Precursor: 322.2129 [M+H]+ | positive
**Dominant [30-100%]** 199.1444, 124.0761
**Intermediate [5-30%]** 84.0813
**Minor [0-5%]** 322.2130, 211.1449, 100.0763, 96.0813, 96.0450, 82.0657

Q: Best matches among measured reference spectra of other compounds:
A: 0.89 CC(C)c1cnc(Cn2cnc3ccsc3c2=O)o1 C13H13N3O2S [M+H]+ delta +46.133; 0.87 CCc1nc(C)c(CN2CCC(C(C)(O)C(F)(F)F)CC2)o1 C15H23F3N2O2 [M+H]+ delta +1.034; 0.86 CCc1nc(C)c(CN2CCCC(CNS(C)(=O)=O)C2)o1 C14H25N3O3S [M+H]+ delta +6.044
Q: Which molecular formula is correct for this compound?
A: C17H27N3O3
Q: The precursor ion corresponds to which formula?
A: C17H28N3O3+
Q: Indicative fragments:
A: 100.0763 = methylene-morpholinium, 84.0813 = tetrahydropyridinium (piperidine type)
Q: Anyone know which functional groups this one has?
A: amide; tertiary amine; piperidine; morpholine
Q: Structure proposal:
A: CCc1nc(C)c(CN2CCCCC2C(=O)N2CCOCC2)o1
Q: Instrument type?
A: Bruker timsTOF Pro 2
Q: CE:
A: stepped 20/40/60 eV
Q: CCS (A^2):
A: 178.1
